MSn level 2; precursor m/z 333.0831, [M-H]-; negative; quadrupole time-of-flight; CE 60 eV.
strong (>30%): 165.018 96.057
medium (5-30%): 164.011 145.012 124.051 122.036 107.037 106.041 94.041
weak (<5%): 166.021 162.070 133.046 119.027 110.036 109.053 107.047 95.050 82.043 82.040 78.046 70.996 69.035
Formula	C15H15FN4O2S
Fragments	165.018 C9H6FS-; 164.011 C9H5FS-; 145.012 C9H5S-; 122.036 C5H4N3O-; 96.057 C4H6N3-
Smiles	Cc1nc(C(CO)NC(=O)c2sc3cccc(F)c3c2C)n[nH]1
